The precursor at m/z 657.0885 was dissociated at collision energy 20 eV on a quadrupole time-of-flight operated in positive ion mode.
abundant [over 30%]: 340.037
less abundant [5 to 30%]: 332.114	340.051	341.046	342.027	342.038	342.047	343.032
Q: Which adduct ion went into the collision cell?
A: [2M+Na]+
Q: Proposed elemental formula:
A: C13H16ClNO4S
Q: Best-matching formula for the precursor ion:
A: C26H32Cl2N2NaO8S2+
